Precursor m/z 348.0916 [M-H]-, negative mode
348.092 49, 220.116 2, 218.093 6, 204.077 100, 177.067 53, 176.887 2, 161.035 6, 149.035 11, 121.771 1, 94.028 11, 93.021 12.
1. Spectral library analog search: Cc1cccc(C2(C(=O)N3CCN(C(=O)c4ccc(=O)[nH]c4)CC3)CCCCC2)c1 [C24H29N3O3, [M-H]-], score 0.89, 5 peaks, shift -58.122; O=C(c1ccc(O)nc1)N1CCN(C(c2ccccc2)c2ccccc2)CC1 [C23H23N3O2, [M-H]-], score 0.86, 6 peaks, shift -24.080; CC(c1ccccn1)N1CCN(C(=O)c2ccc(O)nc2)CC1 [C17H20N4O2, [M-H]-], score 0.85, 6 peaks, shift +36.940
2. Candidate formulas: C17H17ClFN3O2 (-1.3 ppm), C10H16F5N5OS (-2.0 ppm), C14H18ClF2N3O3 (-4.6 ppm); 86 CHNOPSFCl formulas within 10 ppm
3. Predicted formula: C17H17ClFN3O2
4. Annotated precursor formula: C17H16ClFN3O2-
5. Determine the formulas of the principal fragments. 204.077 C10H10N3O2-; 177.067 C9H9N2O2-; 149.035 C7H5N2O2-
6. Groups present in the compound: amide; tertiary amine; benzene ring; pyridine; piperazine; aryl fluoride; aryl chloride
7. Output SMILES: O=C(c1ccc(=O)[nH]c1)N1CCN(Cc2cc(Cl)ccc2F)CC1
8. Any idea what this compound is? 5-{4-[(5-chloro-2-fluorophenyl)methyl]piperazine-1-carbonyl}-1,2-dihydropyridin-2-one
9. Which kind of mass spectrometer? Bruker timsTOF Pro 2
10. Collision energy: 40 eV
11. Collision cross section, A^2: 204.3
